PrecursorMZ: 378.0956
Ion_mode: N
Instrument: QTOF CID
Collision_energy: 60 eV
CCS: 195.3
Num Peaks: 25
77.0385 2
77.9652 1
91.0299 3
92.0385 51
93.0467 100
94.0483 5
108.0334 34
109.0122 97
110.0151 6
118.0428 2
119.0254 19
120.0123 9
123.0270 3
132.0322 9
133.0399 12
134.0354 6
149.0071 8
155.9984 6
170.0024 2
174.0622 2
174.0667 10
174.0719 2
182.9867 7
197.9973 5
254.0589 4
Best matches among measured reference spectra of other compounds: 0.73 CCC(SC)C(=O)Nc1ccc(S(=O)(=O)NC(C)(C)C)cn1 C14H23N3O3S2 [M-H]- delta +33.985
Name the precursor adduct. [M-H]-
Molecular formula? C17H21N3O3S2
Can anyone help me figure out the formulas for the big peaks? 109.0122 C6H5S-, 93.0467 C5H5N2-, 92.0385 C5H4N2-
Rings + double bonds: 9
Q: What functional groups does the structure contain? amide; sulfonamide; thioether; benzene ring; pyridine
Candidate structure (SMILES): c1ccccc1SCC(=O)Nc1ccc(S(=O)(=O)NC(C)(C)C)cn1
Record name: N-[5-(tert-butylsulfamoyl)pyridin-2-yl]-2-(phenylsulfanyl)acetamide
